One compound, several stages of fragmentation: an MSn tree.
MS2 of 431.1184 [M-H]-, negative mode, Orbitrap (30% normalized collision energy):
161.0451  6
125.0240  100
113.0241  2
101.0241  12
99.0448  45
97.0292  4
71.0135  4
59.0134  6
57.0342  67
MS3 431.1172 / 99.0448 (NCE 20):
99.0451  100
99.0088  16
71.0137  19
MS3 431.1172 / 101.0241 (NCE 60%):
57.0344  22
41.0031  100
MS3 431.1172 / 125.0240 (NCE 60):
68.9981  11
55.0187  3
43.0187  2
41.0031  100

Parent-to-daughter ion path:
C18H23O12-, minus C13H16O10 gives C5H7O2-
C18H23O12-, minus C14H18O9 gives C4H5O3-
C18H23O12-, minus C12H18O9 gives C6H5O3-
Formula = C18H24O12
Smiles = Cc1occc(=O)c1OC1OC(COC(=O)CC(C)(O)CC(=O)O)C(O)C(O)C1O
Name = Licoagroside B
